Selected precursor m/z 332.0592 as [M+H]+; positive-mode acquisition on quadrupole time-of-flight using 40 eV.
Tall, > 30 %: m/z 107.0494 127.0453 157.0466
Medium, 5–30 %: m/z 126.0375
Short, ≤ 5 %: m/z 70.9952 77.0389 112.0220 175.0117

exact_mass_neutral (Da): 331.0512. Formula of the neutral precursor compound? C14H15F2NO2S2. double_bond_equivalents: 7. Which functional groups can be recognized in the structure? benzene ring, thiazole. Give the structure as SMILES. CCc1nc(CS(=O)Cc2ccc(OC(F)F)cc2)cs1.
